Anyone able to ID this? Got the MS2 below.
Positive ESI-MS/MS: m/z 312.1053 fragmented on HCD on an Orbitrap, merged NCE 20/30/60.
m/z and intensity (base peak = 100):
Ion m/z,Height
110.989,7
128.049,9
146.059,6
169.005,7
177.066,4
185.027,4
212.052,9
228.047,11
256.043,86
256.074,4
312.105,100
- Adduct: [M+H]+
- Neutral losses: C4H8 (butene) to 256.043
- Deduce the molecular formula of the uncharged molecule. C18H17NO2S
- Assigned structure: CCCCOC(=O)c1cc(-c2cccs2)nc2ccccc12
